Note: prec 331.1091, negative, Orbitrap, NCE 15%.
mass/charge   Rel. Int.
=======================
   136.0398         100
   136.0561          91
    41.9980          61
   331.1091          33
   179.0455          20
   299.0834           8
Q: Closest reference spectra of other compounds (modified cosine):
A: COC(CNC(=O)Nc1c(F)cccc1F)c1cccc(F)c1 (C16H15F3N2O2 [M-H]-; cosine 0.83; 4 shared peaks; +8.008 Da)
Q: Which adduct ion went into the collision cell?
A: [M-H]-
Q: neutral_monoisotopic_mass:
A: 332.1172
Q: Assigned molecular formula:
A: C17H17FN2O4
Q: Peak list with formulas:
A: 299.0834 C16H12FN2O3-; 179.0455 C8H7N2O3-; 136.0561 C8H7FN-; 136.0398 C7H6NO2-; 41.9980 CNO-
Q: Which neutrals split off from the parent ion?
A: CH4O (methanol) to 299.0834
Q: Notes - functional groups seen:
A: methoxy, urea, benzene ring, aryl fluoride
Q: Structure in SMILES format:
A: COC(CNC(=O)Nc1ccc2c(c1)OCO2)c1cccc(F)c1
